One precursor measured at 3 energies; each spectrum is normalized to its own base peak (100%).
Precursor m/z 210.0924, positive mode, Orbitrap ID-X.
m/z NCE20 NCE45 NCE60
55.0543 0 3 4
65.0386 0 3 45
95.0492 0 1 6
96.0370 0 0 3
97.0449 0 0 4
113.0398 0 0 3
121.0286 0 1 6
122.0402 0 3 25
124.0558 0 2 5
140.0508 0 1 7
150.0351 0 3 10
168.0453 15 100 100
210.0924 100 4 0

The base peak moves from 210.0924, C11H13FNO2+, at the lowest energy to 168.0453, C8H7FNO2+, at the highest.
{"adduct": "[M+H]+", "fragments": "168.0453 C8H7FNO2+, 150.0351 C8H5FNO+, 122.0402 C7H5FN+", "formula": "C11H12FNO2", "smiles": "O=C(O)c1ccc(F)c(N2CCCC2)c1"}
